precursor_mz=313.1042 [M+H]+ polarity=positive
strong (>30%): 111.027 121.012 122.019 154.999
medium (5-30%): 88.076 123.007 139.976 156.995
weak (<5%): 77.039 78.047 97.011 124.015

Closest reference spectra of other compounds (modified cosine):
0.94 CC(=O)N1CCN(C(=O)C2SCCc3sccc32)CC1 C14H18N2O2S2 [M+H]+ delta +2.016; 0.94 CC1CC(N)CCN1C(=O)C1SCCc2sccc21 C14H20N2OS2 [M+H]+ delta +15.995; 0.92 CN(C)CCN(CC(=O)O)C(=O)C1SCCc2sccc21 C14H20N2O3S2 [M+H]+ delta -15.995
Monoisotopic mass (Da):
312.0966
Which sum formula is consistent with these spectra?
C14H20N2O2S2
Give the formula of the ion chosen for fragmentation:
C14H21N2O2S2+
Fragment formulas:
154.999 C7H7S2+, 122.019 C7H6S+, 121.012 C7H5S+
SMILES:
O=C(C1SCCc2sccc21)N1CCN(CCO)CC1
MS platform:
Bruker timsTOF Pro 2
Energy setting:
60 eV
Collision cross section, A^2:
173.5
